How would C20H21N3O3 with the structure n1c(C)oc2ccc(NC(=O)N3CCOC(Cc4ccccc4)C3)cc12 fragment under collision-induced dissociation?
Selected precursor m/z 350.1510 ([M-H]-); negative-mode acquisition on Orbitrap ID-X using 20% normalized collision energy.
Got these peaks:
173.035 999 C9H5N2O2-
350.150 719 C20H20N3O3-
176.107 580 C11H14NO-
84.045 542 C4H6NO-
66.034 348 C4H4N-
91.055 267 C7H7-
147.056 249 C8H7N2O-
146.097 206 C10H12N-
144.081 124 C10H10N-
158.097 23 C11H12N-
